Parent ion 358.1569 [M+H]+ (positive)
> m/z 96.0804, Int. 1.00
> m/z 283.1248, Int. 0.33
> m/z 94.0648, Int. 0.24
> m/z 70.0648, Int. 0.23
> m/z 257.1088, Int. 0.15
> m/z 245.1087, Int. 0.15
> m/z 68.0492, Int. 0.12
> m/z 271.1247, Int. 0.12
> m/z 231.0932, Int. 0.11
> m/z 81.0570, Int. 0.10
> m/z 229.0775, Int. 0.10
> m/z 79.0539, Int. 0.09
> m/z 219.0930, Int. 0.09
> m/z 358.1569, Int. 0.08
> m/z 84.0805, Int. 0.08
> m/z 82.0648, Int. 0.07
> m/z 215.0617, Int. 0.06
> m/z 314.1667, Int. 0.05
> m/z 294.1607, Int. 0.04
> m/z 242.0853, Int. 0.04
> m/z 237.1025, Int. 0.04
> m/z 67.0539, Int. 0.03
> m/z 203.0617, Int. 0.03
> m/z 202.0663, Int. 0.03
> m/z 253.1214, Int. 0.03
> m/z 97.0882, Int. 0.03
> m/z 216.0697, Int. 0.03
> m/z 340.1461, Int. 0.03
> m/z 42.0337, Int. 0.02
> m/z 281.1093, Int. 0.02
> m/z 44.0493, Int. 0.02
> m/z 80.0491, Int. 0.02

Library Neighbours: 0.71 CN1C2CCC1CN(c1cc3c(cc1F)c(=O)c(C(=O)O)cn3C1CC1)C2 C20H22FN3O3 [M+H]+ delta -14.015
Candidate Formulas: C13H26Cl2FN5O (-0.6 ppm), C19H20FN3O3 (+2.1 ppm), C19H23N3O2S (-4.1 ppm), C11H25ClFN7OS (-4.9 ppm); 35 CHNOPSFCl formulas within 5 ppm
Formula: C19H20FN3O3
Precursor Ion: C19H21FN3O3+
Fragments: 283.1248 C17H16FN2O+; 96.0804 C6H10N+; 94.0648 C6H8N+
Diagnostic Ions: 70.0648 = pyrrolinium (proline/pyrrolidine immonium)
Rdbe: 11
Class: Organoheterocyclic compounds > Quinolines and derivatives > Quinoline carboxylic acids
Name: Danofloxacin
Smiles: c1c(C(=O)O)c(=O)c2cc(F)c(N3CC4CC3CN4C)cc2n1C1CC1
Instrument: Orbitrap ID-X
Collision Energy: NCE 45
